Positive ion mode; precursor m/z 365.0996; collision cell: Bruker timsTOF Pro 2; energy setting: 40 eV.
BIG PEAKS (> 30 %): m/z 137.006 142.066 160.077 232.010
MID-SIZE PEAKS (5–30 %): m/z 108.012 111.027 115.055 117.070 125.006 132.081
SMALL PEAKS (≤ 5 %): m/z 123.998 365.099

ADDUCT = [M+H]+
CANDIDATE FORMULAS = C17H20N2O3S2 (+2.2 ppm), C16H16F4O5 (-2.9 ppm), C21H16O6 (-6.5 ppm), C14H22ClN2O5P (-8.7 ppm), C14H22ClFN4S2 (-9.7 ppm); 138 CHNOPSFCl formulas within 10 ppm
FORMULA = C17H20N2O3S2
FRAGMENTS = 232.010 C8H10NO3S2+, 142.066 C10H8N+, 137.006 C7H5OS+
SMILES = CS(=O)(=O)NCCc1ccc(C(=O)N2CCc3ccccc3C2)s1
